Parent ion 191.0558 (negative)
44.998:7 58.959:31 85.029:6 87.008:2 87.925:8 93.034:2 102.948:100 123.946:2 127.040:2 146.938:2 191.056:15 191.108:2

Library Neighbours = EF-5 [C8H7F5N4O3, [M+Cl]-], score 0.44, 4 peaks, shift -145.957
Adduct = [M-H]-
Candidate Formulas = C7H12O6 (-1.6 ppm), C6H7F3N4 (+4.1 ppm)
Formula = C7H12O6
Instrument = Orbitrap ID-X
Collision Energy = NCE 30%
